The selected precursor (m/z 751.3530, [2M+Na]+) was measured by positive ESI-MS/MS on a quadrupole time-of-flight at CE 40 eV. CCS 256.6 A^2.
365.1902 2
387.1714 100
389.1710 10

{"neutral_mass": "364.1821", "formula": "C19H28N2O3S", "rdbe": "7"}
